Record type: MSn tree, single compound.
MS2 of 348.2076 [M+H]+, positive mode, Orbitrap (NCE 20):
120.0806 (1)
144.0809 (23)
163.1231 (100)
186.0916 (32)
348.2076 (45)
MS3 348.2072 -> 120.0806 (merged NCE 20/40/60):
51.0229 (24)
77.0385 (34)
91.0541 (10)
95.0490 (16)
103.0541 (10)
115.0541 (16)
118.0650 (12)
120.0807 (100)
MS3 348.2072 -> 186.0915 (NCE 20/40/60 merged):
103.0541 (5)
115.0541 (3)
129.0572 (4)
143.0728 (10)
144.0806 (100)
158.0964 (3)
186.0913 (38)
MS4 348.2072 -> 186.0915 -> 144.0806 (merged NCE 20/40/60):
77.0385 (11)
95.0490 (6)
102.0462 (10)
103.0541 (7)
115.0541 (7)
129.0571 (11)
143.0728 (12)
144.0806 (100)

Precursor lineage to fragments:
C22H26N3O+ -(C14H16N2O)-> C8H10N+
C22H26N3O+ -(C10H14N2)-> C12H12NO+ -(C2H2O)-> C10H10N+
From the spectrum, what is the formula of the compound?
C22H25N3O
Assigned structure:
C1CN(C(=O)CCc2ccc3c(ccn3C)c2)CCN1c1ccccc1
Compound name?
3-(1-METHYL-1H-INDOL-5-YL)-1-(4-PHENYLPIPERAZIN-1-YL)PROPAN-1-ONE
